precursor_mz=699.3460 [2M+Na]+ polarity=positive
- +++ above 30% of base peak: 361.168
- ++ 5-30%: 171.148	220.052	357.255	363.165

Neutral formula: C16H26N4O2S
Structure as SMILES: CC(C)(C)c1nnc(CNC(=O)NC2CCOC(C3CC3)C2)s1
Which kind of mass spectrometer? Bruker timsTOF Pro 2
CE: 60 eV
Collision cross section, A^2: 272.1
